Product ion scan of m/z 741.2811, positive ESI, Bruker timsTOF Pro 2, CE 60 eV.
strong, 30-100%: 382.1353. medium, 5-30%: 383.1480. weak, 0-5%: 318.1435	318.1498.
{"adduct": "[2M+Na]+", "formula": "C16H20F3N3O3"}
